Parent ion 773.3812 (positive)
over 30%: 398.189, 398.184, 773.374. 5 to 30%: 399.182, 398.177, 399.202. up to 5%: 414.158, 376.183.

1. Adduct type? [2M+Na]+
2. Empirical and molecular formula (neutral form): C23H25N3O2
3. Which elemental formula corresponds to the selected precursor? C46H50N6NaO4+
4. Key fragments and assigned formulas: 398.184 C23H25N3NaO2+
5. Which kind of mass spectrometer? Bruker timsTOF Pro 2
6. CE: 20 eV
